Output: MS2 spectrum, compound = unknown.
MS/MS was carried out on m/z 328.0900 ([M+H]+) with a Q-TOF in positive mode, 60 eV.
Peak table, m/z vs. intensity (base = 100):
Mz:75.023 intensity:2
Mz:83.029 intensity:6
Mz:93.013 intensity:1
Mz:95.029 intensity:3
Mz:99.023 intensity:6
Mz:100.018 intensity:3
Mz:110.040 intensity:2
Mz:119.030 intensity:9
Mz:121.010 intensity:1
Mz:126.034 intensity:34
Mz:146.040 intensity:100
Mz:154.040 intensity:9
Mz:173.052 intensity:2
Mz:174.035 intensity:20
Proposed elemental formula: C17H11F2N3O2. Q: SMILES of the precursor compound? c1(C(=O)Nc2ccc(F)c(C(N)=O)c2)cc(F)cc2cccnc12.
